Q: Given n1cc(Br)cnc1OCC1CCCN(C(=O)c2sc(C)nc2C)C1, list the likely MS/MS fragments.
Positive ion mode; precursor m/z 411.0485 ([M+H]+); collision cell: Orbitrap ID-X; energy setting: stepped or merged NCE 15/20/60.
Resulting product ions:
strong (>30%): 237.1057 [C12H17N2OS+] 140.0162 [C6H6NOS+]
medium (5-30%): 112.0212 [C5H6NS+]
weak (<5%): 70.9947 411.0486 [C16H20BrN4O2S+]
